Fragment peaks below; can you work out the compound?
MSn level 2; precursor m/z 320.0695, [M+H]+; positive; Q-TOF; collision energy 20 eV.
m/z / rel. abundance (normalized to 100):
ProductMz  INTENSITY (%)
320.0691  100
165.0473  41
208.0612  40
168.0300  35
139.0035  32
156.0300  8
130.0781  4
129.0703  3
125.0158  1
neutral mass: 319.0611
precursor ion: C16H15ClNO4+
fragments: 208.0612 C10H10NO4+; 168.0300 C7H6NO4+; 165.0473 C10H10Cl+; 156.0300 C6H6NO4+; 139.0035 C6H3O4+; 130.0781 C10H10+
formula: C16H14ClNO4
rdbe: 10
groups: carboxylic acid, amide, benzene ring, pyrrolidine, furan, aryl chloride
smiles: O=C(O)c1ccc(C(=O)N2CCCC2c2ccccc2Cl)o1
